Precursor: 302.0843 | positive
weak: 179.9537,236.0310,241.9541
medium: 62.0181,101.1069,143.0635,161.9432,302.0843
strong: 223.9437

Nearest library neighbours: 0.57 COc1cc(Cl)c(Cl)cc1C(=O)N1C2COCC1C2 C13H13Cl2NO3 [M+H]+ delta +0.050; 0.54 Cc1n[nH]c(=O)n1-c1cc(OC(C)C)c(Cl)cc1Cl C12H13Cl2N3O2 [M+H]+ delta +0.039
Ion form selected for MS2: [M+H]+
Candidate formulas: C16H15NO3S (-0.8 ppm), C11H16ClN5OS (+2.0 ppm), C11H15F4NO2S (+3.5 ppm), C13H16FNO4S (-4.6 ppm); 24 CHNOPSFCl formulas within 5 ppm
So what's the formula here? C11H16ClN5OS
Unsaturation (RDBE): 6
MS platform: Orbitrap ID-X
Energy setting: 15% (normalized)
